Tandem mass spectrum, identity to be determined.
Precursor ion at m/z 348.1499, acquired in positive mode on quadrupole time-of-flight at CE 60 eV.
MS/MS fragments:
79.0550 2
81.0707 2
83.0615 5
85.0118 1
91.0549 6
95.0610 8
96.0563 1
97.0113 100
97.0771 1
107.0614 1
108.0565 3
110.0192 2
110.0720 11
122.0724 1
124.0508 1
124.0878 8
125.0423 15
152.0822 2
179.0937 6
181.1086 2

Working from [M+H]+: M = 348.1499 - 1.0073 = 347.1426 Da.
Of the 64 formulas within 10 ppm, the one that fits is C16H21N5O2S (+3.0 ppm, RDBE 9).
Fragments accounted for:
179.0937 C8H11N4O+, loss of C8H11NOS
125.0423 C7H9S+, loss of C9H13N5O2
124.0878 C6H10N3+, loss of C10H12N2O2S
110.0720 C5H8N3+, loss of C11H14N2O2S
97.0113 C5H5S+, loss of C11H17N5O2
95.0610 C5H7N2+, loss of C11H15N3O2S
83.0615 C4H7N2+, loss of C12H15N3O2S
Which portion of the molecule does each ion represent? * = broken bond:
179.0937 *N1CCN(c2cnn(C)c2)C(=O)C1
125.0423 *C(CC)c1cccs1
124.0878 *CCN(*)c1cnn(C)c1
110.0720 *CN(*)c1cnn(C)c1
With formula C16H21N5O2S, the structure that explains the spectrum is O=C(NC(CC)c1cccs1)N1CCN(c2cnn(C)c2)C(=O)C1.
